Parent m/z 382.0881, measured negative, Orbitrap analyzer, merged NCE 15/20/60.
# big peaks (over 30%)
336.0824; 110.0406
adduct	[M+HCOO]-
neutral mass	337.0896
candidate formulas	C15H16FN3O3S (+0.8 ppm), C13H18F3N3S2 (+1.4 ppm), C16H9F2N7 (+3.4 ppm), C9H17FN7O2PS (+3.8 ppm); 42 CHNOPSFCl formulas within 5 ppm
formula	C15H16FN3O3S
fragments	336.0824 C15H15FN3O3S-; 110.0406 C6H5FN-
rdbe	9
smiles	c1cc(F)cnc1CC(=O)Nc1cccc(S(=O)(=O)N(C)C)c1
